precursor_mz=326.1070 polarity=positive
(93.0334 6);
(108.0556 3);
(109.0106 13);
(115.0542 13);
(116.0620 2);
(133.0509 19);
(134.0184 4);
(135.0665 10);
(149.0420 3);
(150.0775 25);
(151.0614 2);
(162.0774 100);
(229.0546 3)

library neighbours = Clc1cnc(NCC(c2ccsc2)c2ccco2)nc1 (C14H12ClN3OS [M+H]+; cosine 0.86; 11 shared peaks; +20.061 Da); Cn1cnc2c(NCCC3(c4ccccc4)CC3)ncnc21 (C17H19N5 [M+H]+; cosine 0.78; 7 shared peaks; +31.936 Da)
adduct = [M+H]+
neutral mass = 325.0997
candidate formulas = C16H15N5OS (0.0 ppm), C14H17FN3O3P (+1.7 ppm), C13H21F2NO2S2 (+4.8 ppm); 27 CHNOPSFCl formulas within 5 ppm
formula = C16H15N5OS
smiles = n1(C)cnc2c(NCC(c3ccsc3)c3ccco3)ncnc21
instrument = Orbitrap ID-X
collision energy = 60% (normalized)
